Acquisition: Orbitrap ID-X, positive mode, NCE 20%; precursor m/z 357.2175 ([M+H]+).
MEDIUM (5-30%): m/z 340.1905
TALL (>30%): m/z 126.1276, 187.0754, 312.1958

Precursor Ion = C21H29N2O3+
Formula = C21H28N2O3
Rdbe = 9
Smiles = C(N)(=O)C1(NC(=O)C2CC23CCOc2ccccc23)CCC(C)(C)CC1
